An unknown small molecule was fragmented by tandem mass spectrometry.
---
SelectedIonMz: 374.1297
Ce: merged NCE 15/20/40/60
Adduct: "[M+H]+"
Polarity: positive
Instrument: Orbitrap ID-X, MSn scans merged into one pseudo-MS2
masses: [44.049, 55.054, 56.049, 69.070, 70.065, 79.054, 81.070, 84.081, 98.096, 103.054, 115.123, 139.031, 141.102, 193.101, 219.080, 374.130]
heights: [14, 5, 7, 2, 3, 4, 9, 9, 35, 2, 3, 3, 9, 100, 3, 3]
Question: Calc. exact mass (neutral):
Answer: 373.1227
Question: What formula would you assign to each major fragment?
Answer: 193.101 C7H17N2O2S+; 98.096 C6H12N+; 44.049 C2H6N+
Question: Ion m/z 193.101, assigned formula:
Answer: C7H17N2O2S+
Question: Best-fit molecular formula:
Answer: C16H24ClN3O3S
Question: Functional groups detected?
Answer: sulfonamide, urea, benzene ring, piperidine, aryl chloride
Question: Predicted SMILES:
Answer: C1CCC(CNS(C)(=O)=O)N(C(=O)NCCc2ccc(Cl)cc2)C1
